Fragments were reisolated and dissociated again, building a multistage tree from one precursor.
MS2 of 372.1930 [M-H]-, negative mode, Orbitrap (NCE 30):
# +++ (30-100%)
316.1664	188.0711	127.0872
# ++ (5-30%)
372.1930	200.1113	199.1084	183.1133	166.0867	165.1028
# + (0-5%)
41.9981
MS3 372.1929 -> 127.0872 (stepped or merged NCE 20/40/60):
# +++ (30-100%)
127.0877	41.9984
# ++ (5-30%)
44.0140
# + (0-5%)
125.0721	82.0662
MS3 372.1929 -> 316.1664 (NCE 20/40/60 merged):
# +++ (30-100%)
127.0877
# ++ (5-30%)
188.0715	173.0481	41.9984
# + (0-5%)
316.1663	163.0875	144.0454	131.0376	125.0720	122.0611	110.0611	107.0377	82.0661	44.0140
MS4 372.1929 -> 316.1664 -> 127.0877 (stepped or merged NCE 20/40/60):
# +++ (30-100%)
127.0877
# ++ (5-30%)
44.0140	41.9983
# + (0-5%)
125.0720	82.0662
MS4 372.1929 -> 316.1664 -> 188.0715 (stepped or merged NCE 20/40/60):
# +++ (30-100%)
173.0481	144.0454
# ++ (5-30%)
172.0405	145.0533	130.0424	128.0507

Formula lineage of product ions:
C20H26N3O4- -(C14H15NO3)-> C6H11N2O-
C20H26N3O4- -(C3H4O)-> C17H22N3O3- -(C11H11NO2)-> C6H11N2O-
C20H26N3O4- -(C3H4O)-> C17H22N3O3- -(C6H12N2O)-> C11H10NO2-
Which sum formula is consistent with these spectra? C20H27N3O4. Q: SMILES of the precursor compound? CCC(=O)N1CCCCC1C(=O)NC1CC(=O)N(c2cccc(OC)c2)C1.
